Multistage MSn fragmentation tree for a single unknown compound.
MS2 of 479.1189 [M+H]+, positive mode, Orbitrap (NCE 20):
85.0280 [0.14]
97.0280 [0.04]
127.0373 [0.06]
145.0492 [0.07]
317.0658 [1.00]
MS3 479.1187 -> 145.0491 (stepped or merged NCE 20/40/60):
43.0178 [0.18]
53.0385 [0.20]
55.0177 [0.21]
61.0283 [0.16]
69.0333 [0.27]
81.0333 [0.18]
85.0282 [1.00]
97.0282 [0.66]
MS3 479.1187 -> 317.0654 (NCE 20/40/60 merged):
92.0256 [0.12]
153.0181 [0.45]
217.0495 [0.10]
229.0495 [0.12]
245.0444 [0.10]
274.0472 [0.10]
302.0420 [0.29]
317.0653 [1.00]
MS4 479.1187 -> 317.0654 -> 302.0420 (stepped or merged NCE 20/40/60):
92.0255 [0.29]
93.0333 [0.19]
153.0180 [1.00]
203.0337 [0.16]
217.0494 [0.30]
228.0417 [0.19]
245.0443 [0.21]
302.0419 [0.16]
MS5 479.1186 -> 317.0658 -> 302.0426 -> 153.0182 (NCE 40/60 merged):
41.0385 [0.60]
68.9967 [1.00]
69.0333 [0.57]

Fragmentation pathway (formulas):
C22H23O12+ -(C16H14O8)-> C6H9O4+
C22H23O12+ -(C6H10O5)-> C16H13O7+ -(CH3)-> C15H10O7+
- what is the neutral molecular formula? C22H22O12
- Name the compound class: Flavonoid glycosides
- Biosynthetic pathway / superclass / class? Shikimates and Phenylpropanoids; Flavonoids
- Which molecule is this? isorhamnetin-3-O-glucoside
- Molecular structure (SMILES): c1(O)cc(O)cc2oc(-c3ccc(O)c(OC)c3)c(OC3OC(CO)C(O)C(O)C3O)c(=O)c12
- List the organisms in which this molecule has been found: Ginkgo biloba, Brassica rapa, Anthyllis onobrychoides and 65 more
